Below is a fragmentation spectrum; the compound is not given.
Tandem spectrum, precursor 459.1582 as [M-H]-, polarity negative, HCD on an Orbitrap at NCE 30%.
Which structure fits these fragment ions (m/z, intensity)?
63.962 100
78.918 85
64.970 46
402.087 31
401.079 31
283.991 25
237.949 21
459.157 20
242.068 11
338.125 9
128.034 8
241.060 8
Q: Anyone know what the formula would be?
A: C23H28N2O6S
Q: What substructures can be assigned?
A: amide, benzene ring
Q: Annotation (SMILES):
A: CCOc1cc(NC(=O)c2ccccc2)c(OCC)cc1NC(=O)CC1CCS(=O)(=O)C1
